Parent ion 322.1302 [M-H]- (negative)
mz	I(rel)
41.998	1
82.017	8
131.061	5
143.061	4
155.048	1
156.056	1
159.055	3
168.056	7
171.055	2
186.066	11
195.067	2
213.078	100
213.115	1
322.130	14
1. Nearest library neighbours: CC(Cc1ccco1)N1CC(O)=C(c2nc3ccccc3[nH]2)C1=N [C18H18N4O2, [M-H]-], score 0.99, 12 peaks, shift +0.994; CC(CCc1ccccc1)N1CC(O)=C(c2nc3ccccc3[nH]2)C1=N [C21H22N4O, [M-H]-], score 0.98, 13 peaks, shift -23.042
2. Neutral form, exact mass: 323.1382
3. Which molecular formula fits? C17H17N5O2
4. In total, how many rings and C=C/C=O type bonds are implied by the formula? 12
5. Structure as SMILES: Cc1noc(C)c1CN1CC(O)=C(c2nc3ccccc3[nH]2)C1=N
6. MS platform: Orbitrap ID-X
7. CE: stepped or merged NCE 20/30/60
